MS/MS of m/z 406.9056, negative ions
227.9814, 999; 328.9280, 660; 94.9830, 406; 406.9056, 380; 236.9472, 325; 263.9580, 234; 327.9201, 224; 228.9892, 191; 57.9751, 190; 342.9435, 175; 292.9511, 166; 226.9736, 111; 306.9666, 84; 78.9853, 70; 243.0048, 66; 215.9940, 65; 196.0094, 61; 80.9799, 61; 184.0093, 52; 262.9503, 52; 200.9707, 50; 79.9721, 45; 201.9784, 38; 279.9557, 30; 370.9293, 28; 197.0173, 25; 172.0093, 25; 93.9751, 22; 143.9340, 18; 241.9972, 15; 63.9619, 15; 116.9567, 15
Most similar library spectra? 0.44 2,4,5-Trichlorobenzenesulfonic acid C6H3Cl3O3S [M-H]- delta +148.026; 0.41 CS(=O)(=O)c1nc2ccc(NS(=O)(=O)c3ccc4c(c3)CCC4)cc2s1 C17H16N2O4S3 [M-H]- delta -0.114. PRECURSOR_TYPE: [M-H]-. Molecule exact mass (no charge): 407.9134. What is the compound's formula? C12H9ClN2O4S4. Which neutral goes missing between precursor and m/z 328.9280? CH2O2S. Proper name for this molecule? 5-CHLORO-N-(2-METHANESULFONYL-1,3-BENZOTHIAZOL-6-YL)THIOPHENE-2-SULFONAMIDE. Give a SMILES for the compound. CS(=O)(=O)c1nc2ccc(NS(=O)(=O)c3ccc(Cl)s3)cc2s1. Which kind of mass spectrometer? Orbitrap ID-X. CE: 45% (normalized).
